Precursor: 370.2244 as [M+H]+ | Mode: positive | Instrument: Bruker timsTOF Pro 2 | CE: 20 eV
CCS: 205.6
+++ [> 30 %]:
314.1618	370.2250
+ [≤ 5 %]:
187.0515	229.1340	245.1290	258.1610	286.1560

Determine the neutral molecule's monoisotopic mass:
369.2165
Formula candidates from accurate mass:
C20H27N5O2 (+1.8 ppm), C16H32FNO7 (+2.3 ppm), C17H31ClF3N3 (+3.4 ppm), C19H31NO6 (+5.4 ppm); 34 CHNOPSFCl formulas within 10 ppm
Predicted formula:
C20H27N5O2
Top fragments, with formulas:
314.1618 C16H20N5O2+
Proposed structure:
C1CCCCN(C(=O)c2ccc(NC(=O)c3cn(C(C)(C)C)nn3)cc2)C1
